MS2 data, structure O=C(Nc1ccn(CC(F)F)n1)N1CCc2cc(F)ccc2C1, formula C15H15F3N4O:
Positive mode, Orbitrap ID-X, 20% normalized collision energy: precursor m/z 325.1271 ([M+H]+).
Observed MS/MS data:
152.0870 999 C9H11FN+
174.0475 349 C6H6F2N3O+
178.0665 152 C10H9FNO+
325.1274 669 C15H16F3N4O+
